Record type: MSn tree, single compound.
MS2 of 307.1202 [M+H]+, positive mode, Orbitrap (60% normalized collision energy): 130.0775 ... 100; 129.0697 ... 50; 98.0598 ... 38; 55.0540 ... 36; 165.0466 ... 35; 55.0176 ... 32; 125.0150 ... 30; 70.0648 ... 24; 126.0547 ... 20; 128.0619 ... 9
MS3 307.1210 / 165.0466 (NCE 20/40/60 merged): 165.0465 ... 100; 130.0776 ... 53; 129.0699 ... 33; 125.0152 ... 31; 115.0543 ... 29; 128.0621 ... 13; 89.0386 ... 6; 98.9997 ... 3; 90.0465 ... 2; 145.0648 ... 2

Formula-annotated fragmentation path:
C16H20ClN2O2+, minus C6H10N2O2 gives C10H10Cl+
What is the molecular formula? C16H19ClN2O2. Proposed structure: O=C1CC(C(=O)N2CCCC2c2ccc(Cl)cc2)CCN1.
